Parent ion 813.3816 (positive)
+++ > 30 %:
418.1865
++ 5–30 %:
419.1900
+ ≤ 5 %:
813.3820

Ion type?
[2M+Na]+
Give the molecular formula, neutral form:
C21H25N5O3
MS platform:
Bruker timsTOF Pro 2
CE:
20/40/60 eV combined
CCS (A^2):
266.9
